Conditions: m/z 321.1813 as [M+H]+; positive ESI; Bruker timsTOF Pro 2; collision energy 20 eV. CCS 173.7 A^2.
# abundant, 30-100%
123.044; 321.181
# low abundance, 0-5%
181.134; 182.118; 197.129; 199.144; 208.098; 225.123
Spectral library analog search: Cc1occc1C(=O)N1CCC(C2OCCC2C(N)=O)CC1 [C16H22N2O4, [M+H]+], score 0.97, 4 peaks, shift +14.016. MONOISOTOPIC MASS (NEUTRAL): 320.1736. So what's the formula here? C17H24N2O4. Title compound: (2R,3S)-2-[1-(2,5-dimethylfuran-3-carbonyl)piperidin-4-yl]oxolane-3-carboxamide. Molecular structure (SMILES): Cc1cc(C(=O)N2CCC(C3OCCC3C(N)=O)CC2)c(C)o1.
